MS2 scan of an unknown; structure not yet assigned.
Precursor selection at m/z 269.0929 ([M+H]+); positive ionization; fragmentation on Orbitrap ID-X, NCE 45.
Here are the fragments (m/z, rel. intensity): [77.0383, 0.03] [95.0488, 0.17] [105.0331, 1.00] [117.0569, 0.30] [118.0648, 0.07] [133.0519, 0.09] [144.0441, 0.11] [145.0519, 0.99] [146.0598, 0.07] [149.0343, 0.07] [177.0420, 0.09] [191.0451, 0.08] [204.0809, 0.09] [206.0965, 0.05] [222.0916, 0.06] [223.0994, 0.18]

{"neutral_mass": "268.0848", "precursor_ion": "C15H13N2O3+", "fragments": "145.0519 C9H7NO+, 117.0569 C8H7N+, 105.0331 C7H5O+", "diagnostic_ions": "105.0331 = benzoyl", "formula": "C15H12N2O3", "rdbe": "11", "groups": "ketone, aniline nitrogen, nitro, benzene ring", "smiles": "O=C(C=CNc1cccc([N+](=O)[O-])c1)c1ccccc1"}
